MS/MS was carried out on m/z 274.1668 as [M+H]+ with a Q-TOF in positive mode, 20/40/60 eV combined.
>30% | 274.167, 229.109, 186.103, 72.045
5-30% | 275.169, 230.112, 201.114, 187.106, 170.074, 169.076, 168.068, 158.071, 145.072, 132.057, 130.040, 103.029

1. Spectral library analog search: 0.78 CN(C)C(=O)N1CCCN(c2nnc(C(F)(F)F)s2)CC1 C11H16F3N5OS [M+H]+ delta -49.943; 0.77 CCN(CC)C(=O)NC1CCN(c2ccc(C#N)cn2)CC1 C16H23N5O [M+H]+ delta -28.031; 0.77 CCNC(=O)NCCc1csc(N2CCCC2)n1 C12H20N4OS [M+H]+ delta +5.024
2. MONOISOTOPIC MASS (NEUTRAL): 273.1590
3. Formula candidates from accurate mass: C14H19N5O (+2.1 ppm), C14H27NS2 (+3.8 ppm), C12H24N3O2P (-4.0 ppm); 9 CHNOPSFCl formulas within 10 ppm
4. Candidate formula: C14H19N5O
5. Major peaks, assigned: 229.109 C12H13N4O+; 186.103 C11H12N3+; 72.045 C3H6NO+
6. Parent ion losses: C2H7N (dimethylamine or ethylamine) to 229.109
7. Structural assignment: CN(C)C(=O)NC1CCCN(c2cccnc2C#N)C1
